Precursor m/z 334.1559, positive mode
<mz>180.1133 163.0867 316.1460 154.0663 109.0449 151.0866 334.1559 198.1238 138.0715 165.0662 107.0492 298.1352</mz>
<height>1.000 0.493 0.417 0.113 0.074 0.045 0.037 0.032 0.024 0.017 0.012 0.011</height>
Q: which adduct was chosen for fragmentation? [M+H]+
Possible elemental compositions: C17H20FN3O3 (-0.7 ppm), C14H21F2N3O4 (-4.2 ppm), C12H24ClN7S (-4.9 ppm); 24 CHNOPSFCl formulas within 5 ppm
So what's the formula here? C17H20FN3O3
Write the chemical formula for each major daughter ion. 316.1460 C17H19FN3O2+, 180.1133 C9H14N3O+, 163.0867 C9H11N2O+, 154.0663 C8H9FNO+, 109.0449 C7H6F+
Neutral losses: H2O (water) to 316.1460
Which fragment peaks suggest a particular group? 109.0449 = fluorobenzyl
Top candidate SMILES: Cc1noc(C2CC(O)C(CNC(=O)Cc3ccc(F)cc3)C2)n1
MS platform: Orbitrap ID-X
Energy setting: NCE 20
